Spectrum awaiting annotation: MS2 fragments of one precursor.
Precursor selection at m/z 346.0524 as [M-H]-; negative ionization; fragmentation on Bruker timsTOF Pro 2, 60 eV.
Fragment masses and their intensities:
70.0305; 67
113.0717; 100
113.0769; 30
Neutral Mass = 347.0604
Precursor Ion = C14H15Cl2FN3O2-
Fragments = 113.0717 C5H9N2O-, 70.0305 C3H4NO-
Formula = C14H16Cl2FN3O2
Smiles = CC(NC(=O)N1CCC(C(N)=O)C1)c1cc(F)c(Cl)cc1Cl
